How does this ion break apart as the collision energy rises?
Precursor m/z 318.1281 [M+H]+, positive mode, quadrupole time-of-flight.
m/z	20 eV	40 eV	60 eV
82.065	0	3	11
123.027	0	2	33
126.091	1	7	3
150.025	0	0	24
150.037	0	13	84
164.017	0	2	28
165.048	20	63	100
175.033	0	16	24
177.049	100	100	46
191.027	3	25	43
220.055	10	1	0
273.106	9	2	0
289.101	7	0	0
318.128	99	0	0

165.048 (C8H9N2S+) becomes the base peak at high energy, while 177.049 (C9H9N2S+) holds that role at low energy.
Q: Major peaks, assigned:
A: 220.055 C10H10N3OS+; 191.027 C9H7N2OS+; 177.049 C9H9N2S+; 175.033 C9H7N2S+; 165.048 C8H9N2S+; 150.037 C8H8NS+; 150.025 C7H6N2S+; 82.065 C5H8N+
Q: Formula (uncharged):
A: C16H19N3O2S
Q: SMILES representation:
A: c1c(C)ccc2nc(NC(=O)C3NCC34CCOCC4)sc12
